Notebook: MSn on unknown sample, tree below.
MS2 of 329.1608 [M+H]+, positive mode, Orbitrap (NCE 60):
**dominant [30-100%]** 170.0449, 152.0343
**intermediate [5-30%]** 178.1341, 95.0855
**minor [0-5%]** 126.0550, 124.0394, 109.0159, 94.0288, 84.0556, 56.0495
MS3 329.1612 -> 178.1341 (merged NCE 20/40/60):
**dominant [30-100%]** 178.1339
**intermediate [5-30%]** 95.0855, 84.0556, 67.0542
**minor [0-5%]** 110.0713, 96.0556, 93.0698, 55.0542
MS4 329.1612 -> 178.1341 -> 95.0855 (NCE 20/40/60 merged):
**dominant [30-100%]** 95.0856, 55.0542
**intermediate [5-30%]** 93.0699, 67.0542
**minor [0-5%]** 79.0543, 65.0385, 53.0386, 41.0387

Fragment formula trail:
C17H21N4O3+ -(C7H5NO3)-> C10H16N3+ -(C3H5N3)-> C7H11+
- Write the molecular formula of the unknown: C17H20N4O3
- Best-matching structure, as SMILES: n1[nH]c(C2CC3CCC2C3)cc1NC(=O)c1c(OC)cc[nH]c1=O
